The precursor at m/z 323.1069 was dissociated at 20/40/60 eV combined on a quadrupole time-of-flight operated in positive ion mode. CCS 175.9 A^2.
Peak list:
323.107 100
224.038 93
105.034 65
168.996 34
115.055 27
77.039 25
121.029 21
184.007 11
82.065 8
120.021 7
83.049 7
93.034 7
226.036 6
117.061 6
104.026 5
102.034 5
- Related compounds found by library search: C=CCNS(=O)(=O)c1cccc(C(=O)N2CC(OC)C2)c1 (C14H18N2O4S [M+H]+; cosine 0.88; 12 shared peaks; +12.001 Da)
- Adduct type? [M+H]+
- Determine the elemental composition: C15H18N2O4S
- Peak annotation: 224.038 C10H10NO3S+, 168.996 C7H5O3S+, 105.034 C7H5O+
- Can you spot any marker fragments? 105.034 = benzoyl; 77.039 = phenyl
- Which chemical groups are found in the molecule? amide; sulfonamide; benzene ring; morpholine
- Which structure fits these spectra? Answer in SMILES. C=CCNS(=O)(=O)c1cccc(C(=O)N2C3COCC2C3)c1
